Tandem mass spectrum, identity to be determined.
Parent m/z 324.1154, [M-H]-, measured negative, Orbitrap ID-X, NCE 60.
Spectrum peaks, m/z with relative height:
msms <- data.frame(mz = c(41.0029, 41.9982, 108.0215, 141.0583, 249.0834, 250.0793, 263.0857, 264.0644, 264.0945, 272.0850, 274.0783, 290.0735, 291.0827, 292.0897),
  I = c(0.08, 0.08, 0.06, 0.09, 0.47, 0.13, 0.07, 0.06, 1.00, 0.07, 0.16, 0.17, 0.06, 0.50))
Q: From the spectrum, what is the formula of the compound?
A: C18H16FN3O2
Q: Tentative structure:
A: COC(=O)c1cnc2nc(C)ccc2c1Nc1cc(F)ccc1C
